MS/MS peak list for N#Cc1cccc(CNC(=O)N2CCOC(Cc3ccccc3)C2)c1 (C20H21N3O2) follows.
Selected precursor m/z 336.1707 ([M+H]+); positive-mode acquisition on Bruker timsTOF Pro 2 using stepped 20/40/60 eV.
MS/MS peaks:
strong (>30%): 91.055 178.123
medium (5-30%): 115.055 116.051 117.071 336.171
weak (<5%): 74.061 207.077
